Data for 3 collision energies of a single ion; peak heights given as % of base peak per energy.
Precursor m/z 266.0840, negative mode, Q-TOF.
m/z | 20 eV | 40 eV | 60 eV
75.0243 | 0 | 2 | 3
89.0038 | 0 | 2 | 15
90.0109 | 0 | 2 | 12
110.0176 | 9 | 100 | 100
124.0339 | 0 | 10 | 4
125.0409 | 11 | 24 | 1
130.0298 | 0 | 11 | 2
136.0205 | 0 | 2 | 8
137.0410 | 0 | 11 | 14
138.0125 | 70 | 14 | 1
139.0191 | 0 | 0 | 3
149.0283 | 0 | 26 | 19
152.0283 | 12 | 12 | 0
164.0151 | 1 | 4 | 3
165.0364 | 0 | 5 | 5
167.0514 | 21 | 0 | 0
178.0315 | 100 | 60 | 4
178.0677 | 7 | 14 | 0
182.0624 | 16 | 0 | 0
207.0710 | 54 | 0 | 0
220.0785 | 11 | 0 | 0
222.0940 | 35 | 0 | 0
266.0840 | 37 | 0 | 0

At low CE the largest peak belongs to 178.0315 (C9H5FNO2-); by high CE, 110.0176 (C6H3FO-) is largest.
Question: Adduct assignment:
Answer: [M-H]-
Question: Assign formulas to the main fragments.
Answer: 222.0940 C12H13FNO2-; 220.0785 C12H11FNO2-; 207.0710 C11H10FNO2-; 182.0624 C9H9FNO2-; 178.0677 C10H9FNO-; 178.0315 C9H5FNO2-; 167.0514 C9H8FO2-; 152.0283 C8H5FO2-
Question: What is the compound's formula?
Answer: C13H14FNO4
Question: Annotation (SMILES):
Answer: COc1ccc(C(=O)N(CC(=O)O)C2CC2)cc1F
